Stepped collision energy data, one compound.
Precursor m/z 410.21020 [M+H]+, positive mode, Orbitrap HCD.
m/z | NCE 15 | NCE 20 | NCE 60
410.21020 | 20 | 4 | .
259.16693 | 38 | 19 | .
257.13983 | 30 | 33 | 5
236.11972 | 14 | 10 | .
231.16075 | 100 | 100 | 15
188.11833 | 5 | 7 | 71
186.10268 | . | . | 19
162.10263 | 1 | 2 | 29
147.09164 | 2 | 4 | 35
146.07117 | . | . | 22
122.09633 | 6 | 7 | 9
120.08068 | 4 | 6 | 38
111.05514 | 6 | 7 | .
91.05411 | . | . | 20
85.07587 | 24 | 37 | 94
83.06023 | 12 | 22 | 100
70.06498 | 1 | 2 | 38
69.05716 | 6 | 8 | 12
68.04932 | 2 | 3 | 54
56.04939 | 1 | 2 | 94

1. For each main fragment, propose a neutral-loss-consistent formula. 259.16693 C13H19N6+; 236.11972 C12H15FN3O+; 188.11833 C11H14N3+; 186.10268 C11H12N3+; 147.09164 C9H11N2+; 91.05411 C7H7+; 85.07587 C4H9N2+; 83.06023 C4H7N2+
2. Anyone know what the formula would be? C21H24FN7O
3. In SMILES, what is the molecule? CCc1cccc(-n2nnnc2N2CCN(C(=O)Nc3ccc(C)c(F)c3)CC2)c1
4. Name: 4-[1-(3-ETHYLPHENYL)-1H-1,2,3,4-TETRAZOL-5-YL]-N-(3-FLUORO-4-METHYLPHENYL)PIPERAZINE-1-CARBOXAMIDE
